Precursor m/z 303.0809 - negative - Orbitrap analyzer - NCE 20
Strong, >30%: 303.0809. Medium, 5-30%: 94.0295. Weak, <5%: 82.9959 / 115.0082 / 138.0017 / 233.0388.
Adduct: [M-H]-
Candidate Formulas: C15H16N2O3S (0.0 ppm), C11H19ClF2O5 (-2.4 ppm), C10H23Cl2N2O2P (+2.5 ppm); 29 CHNOPSFCl formulas within 5 ppm
Formula: C15H16N2O3S
Fragments: 138.0017 C6H4NOS-, 94.0295 C5H4NO-
Smiles: O=C(NCc1cccs1)c1ccnc(OC2CCOC2)c1
